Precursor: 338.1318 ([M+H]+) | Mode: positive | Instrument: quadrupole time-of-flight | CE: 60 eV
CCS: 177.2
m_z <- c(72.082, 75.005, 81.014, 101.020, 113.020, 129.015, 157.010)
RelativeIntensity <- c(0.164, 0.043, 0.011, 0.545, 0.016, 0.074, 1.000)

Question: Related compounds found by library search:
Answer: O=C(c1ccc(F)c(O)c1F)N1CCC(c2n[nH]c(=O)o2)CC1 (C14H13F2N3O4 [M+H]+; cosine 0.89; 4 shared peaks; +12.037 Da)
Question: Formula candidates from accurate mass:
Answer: C16H17F2N3O3 (+2.2 ppm), C14H22F2NO4P (-2.8 ppm), C10H19N5O8 (+3.4 ppm), C12H23ClF3NO4 (-6.7 ppm), C15H25ClFNO2S (-9.9 ppm); 59 CHNOPSFCl formulas within 10 ppm
Question: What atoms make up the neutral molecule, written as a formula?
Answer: C16H17F2N3O3
Question: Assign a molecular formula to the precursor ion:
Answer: C16H18F2N3O3+
Question: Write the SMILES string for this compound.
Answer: CC(C)C(NC(=O)c1c(O)cc(F)cc1F)c1nc(C2CC2)no1
